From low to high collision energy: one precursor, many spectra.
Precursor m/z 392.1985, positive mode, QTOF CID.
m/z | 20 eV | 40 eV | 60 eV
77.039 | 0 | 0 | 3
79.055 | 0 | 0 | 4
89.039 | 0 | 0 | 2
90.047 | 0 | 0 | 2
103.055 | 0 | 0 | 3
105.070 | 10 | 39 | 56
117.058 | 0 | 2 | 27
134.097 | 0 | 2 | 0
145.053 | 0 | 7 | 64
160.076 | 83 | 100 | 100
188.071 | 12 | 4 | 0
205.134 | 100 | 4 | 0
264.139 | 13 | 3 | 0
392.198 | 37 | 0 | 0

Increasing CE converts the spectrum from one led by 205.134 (C12H17N2O+) to one led by 160.076 (C10H10NO+).
Adduct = [M+H]+
Fragments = 205.134 C12H17N2O+, 188.071 C11H10NO2+, 160.076 C10H10NO+, 145.053 C9H7NO+, 117.058 C8H7N+, 105.070 C8H9+
Formula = C23H25N3O3
Smiles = COc1ccc2[nH]cc(CC(=O)NC3CCN(Cc4ccc(C)cc4)C3=O)c2c1
Name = 2-(5-methoxy-1H-indol-3-yl)-N-{1-[(4-methylphenyl)methyl]-2-oxopyrrolidin-3-yl}acetamide
